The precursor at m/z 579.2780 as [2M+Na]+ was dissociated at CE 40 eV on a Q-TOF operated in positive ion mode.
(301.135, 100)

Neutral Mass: 278.1442
Formula: C12H20F2N2O3
Precursor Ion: C24H40F4N4NaO6+
